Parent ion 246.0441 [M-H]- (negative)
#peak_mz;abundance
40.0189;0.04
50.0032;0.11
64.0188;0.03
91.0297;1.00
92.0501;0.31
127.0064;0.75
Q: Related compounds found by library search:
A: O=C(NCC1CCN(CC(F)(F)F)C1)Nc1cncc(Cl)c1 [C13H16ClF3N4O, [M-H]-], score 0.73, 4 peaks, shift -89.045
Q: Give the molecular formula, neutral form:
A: C12H10ClN3O
Q: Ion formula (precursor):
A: C12H9ClN3O-
Q: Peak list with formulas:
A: 127.0064 C5H4ClN2-; 92.0501 C6H6N-; 91.0297 C5H3N2-
Q: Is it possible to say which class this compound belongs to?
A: Halopyridines
Q: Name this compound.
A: Forchlorfenuron
Q: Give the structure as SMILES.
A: O=C(Nc1ccccc1)Nc1ccnc(Cl)c1
Q: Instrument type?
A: Orbitrap ID-X
Q: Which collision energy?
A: 60% (normalized)
